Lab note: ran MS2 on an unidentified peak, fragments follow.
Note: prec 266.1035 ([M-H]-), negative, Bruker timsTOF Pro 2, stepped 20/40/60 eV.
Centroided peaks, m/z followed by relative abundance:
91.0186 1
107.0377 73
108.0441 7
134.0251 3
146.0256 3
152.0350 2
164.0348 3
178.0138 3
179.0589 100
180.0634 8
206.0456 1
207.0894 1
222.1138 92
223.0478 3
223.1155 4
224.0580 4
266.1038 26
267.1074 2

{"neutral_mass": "267.1107", "precursor_ion": "C13H16NO5-", "fragments": "224.0580 C10H10NO5-, 222.1138 C12H16NO3-, 179.0589 C9H9NO3-, 178.0138 C8H4NO4-, 146.0256 C8H4NO2-, 134.0251 C7H4NO2-, 107.0377 C6H5NO-", "neutral_losses": "C3H6 (propene) to 224.0580, CO2 (carbon dioxide) to 222.1138", "formula": "C13H17NO5", "rdbe": "6", "groups": "carboxylic acid; amide; methoxy; benzene ring", "smiles": "COCC(=O)Nc1cc(C(=O)O)ccc1OC(C)C"}
